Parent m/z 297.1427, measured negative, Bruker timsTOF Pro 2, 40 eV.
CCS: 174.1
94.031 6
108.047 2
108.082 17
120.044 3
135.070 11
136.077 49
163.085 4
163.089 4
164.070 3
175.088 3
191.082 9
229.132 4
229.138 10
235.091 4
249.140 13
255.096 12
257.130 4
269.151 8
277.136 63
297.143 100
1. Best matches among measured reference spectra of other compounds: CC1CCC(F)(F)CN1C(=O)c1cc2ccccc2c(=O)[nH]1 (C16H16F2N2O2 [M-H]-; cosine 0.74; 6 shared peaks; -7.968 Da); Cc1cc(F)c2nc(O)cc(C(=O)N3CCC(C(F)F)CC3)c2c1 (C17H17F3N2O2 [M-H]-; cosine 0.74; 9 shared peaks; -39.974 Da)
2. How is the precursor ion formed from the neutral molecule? [M-H]-
3. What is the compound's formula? C15H20F2N2O2
4. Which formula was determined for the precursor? C15H19F2N2O2-
5. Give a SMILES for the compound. CC(C)c1cc(C(=O)N2CCC(F)(F)C(C)C2)cc(O)n1
6. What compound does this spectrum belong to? 4-(4,4-difluoro-3-methylpiperidine-1-carbonyl)-6-(propan-2-yl)pyridin-2-ol
